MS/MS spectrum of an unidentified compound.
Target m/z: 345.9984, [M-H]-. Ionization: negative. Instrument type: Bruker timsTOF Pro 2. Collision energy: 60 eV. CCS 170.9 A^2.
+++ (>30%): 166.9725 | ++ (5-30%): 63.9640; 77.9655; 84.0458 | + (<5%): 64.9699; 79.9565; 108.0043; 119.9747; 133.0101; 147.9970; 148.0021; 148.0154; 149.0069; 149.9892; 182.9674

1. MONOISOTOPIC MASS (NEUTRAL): 347.0053
2. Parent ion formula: C13H13ClNO4S2-
3. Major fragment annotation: 166.9725 C8H4ClS-; 84.0458 C4H6NO-; 77.9655 NO2S-; 64.9699 HO2S-; 63.9640 O2S-
4. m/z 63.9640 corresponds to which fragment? O2S-
5. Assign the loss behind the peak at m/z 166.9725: C5H9NO4S
6. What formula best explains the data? C13H14ClNO4S2
7. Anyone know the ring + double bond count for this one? 7
8. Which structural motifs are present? alcohol, sulfonamide, benzene ring, thiophene, aryl chloride
9. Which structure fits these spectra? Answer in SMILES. O=S(=O)(NC1(CO)CCOC1)c1sc2ccccc2c1Cl
10. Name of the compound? 3-chloro-N-[3-(hydroxymethyl)oxolan-3-yl]-1-benzothiophene-2-sulfonamide
